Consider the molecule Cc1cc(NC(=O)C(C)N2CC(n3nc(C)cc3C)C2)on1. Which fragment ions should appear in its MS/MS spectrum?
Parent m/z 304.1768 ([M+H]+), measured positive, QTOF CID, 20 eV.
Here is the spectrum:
short (≤ 5 %): 153.103 109.077 [C6H9N2+]. medium (5–30 %): 249.135 247.156 208.109 [C10H14N3O2+] 206.137 196.145 135.092 [C8H11N2+] 125.071 [C6H9N2O+] 97.077 [C5H9N2+] 70.066 [C4H8N+]. tall (> 30 %): 304.177 [C15H22N5O2+] 224.140 205.145 [C11H17N4+] 178.134 [C10H16N3+] 82.066 [C5H8N+].
